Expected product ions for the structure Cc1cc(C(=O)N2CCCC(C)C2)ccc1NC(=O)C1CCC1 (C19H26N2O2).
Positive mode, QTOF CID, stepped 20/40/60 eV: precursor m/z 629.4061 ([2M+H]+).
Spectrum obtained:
315.2080 100
216.1031 8
134.0609 3
